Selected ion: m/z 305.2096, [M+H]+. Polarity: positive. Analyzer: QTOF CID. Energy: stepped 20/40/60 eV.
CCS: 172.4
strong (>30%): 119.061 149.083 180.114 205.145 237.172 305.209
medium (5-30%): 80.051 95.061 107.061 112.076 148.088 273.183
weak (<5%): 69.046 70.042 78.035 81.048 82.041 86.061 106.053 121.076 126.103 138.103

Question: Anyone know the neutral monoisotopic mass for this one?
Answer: 304.2012
Question: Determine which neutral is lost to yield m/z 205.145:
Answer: C4H8N2O
Question: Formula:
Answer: C15H24N6O
Question: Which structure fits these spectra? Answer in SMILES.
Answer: COC1CC(c2ncc[nH]2)N(Cc2ncnn2CC(C)C)C1
